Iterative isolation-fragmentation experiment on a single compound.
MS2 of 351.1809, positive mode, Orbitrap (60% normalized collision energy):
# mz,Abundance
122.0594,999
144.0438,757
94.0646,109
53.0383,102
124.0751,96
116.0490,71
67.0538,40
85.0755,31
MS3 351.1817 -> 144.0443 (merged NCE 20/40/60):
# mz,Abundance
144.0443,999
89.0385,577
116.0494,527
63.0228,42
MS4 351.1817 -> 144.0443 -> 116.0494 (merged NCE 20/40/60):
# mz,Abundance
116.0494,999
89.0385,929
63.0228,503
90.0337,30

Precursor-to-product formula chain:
C20H23N4O2+ -(C11H17N3O)-> C9H6NO+ -(CO)-> C8H6N+
Precursor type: [M+H]+. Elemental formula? C20H22N4O2. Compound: 3-{4-[(6-METHOXYPYRIDIN-3-YL)METHYL]PIPERAZINE-1-CARBONYL}-1H-INDOLE. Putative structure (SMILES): c12ccccc1[nH]cc2C(=O)N1CCN(Cc2ccc(OC)nc2)CC1.
